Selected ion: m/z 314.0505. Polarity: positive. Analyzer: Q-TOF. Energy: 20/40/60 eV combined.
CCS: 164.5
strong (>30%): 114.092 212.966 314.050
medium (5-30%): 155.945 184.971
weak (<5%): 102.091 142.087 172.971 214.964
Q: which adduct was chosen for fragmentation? [M+H]+
Q: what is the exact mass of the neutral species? 313.0426
Report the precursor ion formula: C12H17BrN3O2+
Major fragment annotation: 212.966 C7H6BrN2O+, 184.971 C6H6BrN2+, 155.945 C5H3BrN+, 114.092 C6H12NO+
What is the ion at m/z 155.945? C5H3BrN+
Proposed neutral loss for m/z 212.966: C5H11NO
Which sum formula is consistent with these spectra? C12H16BrN3O2
Compute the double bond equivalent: 6
Identify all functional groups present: amide, tertiary amine, pyridine, morpholine, aryl bromide
Structure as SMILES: CC1COCCN1CC(=O)Nc1ccc(Br)cn1
